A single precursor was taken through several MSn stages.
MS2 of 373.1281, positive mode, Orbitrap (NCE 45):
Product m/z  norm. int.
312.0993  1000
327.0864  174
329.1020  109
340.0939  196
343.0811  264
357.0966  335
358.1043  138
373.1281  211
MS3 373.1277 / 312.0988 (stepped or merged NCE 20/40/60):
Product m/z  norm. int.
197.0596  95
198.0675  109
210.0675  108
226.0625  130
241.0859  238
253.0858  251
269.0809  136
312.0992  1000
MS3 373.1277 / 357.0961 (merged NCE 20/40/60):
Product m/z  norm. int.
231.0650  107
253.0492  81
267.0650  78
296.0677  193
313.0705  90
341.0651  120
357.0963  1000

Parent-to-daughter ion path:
C20H21O7+, minus C2H5O2 gives C18H16O5+
C20H21O7+, minus CH4 gives C19H17O7+
- Which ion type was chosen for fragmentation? [M+H]+
- Predicted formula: C20H20O7
- Compound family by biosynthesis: Shikimates and Phenylpropanoids > Flavonoids
- Record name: Quercetin pentamethyl ether
- Structure, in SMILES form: COc1cc(OC)c2c(=O)c(OC)c(-c3ccc(OC)c(OC)c3)oc2c1
